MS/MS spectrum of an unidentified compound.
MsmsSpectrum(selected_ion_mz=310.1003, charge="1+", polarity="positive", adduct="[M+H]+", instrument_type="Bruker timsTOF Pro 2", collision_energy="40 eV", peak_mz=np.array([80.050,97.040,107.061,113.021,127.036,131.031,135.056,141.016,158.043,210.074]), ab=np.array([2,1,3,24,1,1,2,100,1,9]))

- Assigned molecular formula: C14H13F2N3O3
- Structure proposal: O=C(NC1COCC1Oc1cn[nH]c1)c1ccc(F)c(F)c1
